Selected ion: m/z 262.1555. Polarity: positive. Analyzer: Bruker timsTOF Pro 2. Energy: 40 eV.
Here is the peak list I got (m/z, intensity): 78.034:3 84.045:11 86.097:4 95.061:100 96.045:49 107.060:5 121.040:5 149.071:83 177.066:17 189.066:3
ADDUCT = [M+H]+
NEUTRAL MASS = 261.1477
FRAGMENTS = 177.066 C9H9N2O2+, 149.071 C8H9N2O+, 96.045 C5H6NO+, 95.061 C5H7N2+, 84.045 C4H6NO+
FORMULA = C14H19N3O2
RDBE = 7
GROUPS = amide, lactam, pyridine
SMILES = CC(C)CN1CC(C(=O)Nc2ccncc2)CC1=O
